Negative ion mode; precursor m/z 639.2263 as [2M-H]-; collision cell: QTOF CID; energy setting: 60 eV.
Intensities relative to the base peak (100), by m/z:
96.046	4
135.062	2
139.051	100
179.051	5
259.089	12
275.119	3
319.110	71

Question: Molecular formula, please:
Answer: C16H17FN2O4
Question: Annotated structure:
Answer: Cc1noc(C)c1C(=O)NC(C)(CC(=O)O)c1cccc(F)c1
